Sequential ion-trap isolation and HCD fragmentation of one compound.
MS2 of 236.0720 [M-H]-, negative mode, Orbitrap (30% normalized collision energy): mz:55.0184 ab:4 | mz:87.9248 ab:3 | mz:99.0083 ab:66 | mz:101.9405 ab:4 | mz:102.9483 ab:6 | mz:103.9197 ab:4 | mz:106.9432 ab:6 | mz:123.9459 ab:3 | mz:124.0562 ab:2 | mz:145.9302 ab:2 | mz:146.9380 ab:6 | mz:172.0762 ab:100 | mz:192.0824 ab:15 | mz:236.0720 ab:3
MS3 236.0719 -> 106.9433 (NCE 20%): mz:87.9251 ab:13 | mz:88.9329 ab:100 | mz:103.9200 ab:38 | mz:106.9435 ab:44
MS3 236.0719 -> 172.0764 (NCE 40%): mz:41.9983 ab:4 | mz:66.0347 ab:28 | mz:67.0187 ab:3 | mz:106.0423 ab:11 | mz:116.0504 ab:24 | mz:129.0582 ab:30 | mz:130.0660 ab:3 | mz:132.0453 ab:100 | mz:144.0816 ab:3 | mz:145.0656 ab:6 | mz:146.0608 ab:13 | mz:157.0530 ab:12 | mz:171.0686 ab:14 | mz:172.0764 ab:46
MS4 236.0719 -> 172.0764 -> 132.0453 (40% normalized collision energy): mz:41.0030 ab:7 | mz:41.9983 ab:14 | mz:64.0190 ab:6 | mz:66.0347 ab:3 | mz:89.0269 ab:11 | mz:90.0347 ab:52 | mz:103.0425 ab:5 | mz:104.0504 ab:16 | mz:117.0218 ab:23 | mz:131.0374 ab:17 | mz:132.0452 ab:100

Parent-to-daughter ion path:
C12H11FNO3- -(CHFO2)-> C11H10NO- -(C3H4)-> C8H6NO-
Which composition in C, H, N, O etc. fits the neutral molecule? C12H12FNO3
Give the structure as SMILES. Cc1ccc(N2CC(C(=O)O)CC2=O)c(F)c1
